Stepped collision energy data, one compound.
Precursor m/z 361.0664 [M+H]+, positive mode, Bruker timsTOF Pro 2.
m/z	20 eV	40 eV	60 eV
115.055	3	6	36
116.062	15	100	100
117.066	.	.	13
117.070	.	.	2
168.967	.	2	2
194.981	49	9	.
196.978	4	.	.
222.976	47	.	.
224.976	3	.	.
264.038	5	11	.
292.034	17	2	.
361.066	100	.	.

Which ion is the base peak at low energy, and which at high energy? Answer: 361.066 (C16H18BrN4O+) and 116.062 (C9H8+), respectively.
Main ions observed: 292.034 C14H15BrNO+; 264.038 C13H15BrN+; 222.976 C10H8BrO+; 194.981 C9H8Br+; 116.062 C9H8+; 115.055 C9H7+. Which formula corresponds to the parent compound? C16H17BrN4O. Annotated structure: O=C(N1CCC(n2cncn2)C1)C1(c2ccc(Br)cc2)CC1.
